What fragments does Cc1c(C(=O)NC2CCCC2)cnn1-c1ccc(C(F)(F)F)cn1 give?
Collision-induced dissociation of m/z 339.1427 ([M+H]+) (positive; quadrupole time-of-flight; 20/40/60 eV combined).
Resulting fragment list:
ABUNDANT (> 30 %): [339.1435 [C16H18F3N4O+] 254.0547 [C11H7F3N3O+] 271.0811 [C11H10F3N4O+] 146.0224 [C6H3F3N+]]
LESS ABUNDANT (5–30 %): [228.0753 [C10H9F3N3+] 187.0489 185.0463]
LOW ABUNDANCE (≤ 5 %): [213.0285]
Ion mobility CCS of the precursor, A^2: 181.5
